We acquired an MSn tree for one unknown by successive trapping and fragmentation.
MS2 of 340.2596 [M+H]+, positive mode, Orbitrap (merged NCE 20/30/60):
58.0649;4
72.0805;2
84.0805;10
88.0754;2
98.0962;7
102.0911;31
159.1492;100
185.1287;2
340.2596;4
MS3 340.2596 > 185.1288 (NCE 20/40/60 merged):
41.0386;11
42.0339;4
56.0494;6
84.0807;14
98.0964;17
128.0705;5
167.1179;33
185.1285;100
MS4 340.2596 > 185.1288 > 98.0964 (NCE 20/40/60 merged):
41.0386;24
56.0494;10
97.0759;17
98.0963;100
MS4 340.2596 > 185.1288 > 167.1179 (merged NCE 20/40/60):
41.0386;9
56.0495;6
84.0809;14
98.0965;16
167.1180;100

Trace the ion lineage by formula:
C18H34N3O3+ -(C9H17NO)-> C9H17N2O2+ -(C3H5NO2)-> C6H12N+
C18H34N3O3+ -(C9H17NO)-> C9H17N2O2+ -(H2O)-> C9H15N2O+
What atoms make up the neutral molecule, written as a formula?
C18H33N3O3
Give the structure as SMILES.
CC1CN(C(=O)NCC2CCOC3(CCC3)C2)CC(C)N1CCO
